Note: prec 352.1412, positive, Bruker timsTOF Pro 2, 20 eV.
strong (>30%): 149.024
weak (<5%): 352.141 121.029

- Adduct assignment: [M+H]+
- From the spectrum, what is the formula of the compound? C18H17N5O3
- Assign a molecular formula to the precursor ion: C18H18N5O3+
- Identify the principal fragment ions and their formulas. 149.024 C8H5O3+
- Identify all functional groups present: amide; benzene ring
- SMILES: CC(C)n1nnnc1-c1ccccc1NC(=O)c1ccc2c(c1)OCO2
